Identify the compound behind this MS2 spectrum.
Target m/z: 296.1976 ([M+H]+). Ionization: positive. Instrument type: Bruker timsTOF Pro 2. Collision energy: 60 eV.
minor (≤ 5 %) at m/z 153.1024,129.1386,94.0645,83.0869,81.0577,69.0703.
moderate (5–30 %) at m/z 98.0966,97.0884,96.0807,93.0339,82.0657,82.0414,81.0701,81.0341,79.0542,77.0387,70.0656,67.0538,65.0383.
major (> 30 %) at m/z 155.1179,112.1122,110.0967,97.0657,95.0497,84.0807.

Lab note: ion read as [M+H]+, so M = 296.1976 - 1.0073 = 295.1903 Da.
Candidate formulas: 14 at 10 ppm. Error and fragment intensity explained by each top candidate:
C8H25N9OS +0.2 ppm, 68%
C15H25N3O3 +2.5 ppm, 92%
C9H26N7O2P +6.0 ppm, 83%
C8H22FN9O2 +7.7 ppm, 68%
C10H23F2N7O -9.8 ppm, 68%
C15H25N3O3 is favoured by the fragmentation data (+2.5 ppm; RDBE 5).
Interpretation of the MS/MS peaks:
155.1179 C8H15N2O+, loss of C7H11NO2
112.1122 C7H14N+, loss of C8H12N2O3
110.0967 C7H12N+, loss of C8H14N2O3
97.0657 C6H9O+, loss of C9H17N3O2
95.0497 C6H7O+, loss of C9H19N3O2
84.0807 C5H10N+, loss of C10H16N2O3; tetrahydropyridinium (piperidine type)
79.0542 C6H7+, loss of C9H19N3O3
77.0387 C6H5+, loss of C9H21N3O3
67.0538 C5H7+, loss of C10H19N3O3
Each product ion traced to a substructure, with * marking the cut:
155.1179 *C(=O)NCC1CCCN(C)C1
112.1122 *CC1CCCN(C)C1
110.0967 *CC1CCCN(C)C1
97.0657 *CC(*)c1ccco1
Structure: COCC(NC(=O)NCC1CCCN(C)C1)c1ccco1 (C15H25N3O3).
